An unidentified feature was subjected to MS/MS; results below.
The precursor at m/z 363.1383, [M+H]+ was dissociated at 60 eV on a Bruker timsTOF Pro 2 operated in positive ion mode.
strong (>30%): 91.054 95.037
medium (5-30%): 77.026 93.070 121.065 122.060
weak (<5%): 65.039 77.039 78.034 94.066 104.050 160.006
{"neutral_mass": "362.1300", "precursor_ion": "C18H23N2O4S+", "fragments": "122.060 C7H8NO+, 95.037 C5H5NO+, 91.054 C7H7+", "diagnostic_ions": "91.054 = benzyl/tropylium; 77.039 = phenyl", "formula": "C18H22N2O4S", "rdbe": "9", "groups": "methoxy; sulfonamide; benzene ring; pyridine", "smiles": "CCOc1ccc(S(=O)(=O)N(Cc2ccccc2OC)C2CC2)cn1"}
